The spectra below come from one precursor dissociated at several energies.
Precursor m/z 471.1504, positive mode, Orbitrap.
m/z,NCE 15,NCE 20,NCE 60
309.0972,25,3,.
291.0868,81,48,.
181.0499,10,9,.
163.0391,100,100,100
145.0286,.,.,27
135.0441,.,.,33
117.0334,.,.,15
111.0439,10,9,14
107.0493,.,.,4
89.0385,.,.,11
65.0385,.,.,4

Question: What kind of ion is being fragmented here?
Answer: [M+H]+
Question: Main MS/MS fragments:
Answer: 309.0972 C15H17O7+, 291.0868 C15H15O6+, 181.0499 C9H9O4+, 163.0391 C9H7O3+, 145.0286 C9H5O2+, 135.0441 C8H7O2+, 117.0334 C8H5O+, 111.0439 C6H7O2+
Question: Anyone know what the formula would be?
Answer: C21H26O12
Question: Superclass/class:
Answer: Phenylpropanoids and polyketides > Cinnamic acids and derivatives > Hydroxycinnamic acids and derivatives
Question: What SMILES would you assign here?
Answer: O=C(C=Cc1ccc(O)c(O)c1)OC1C(O)C=CC(OC2OC(CO)C(O)C(O)C2O)C1O
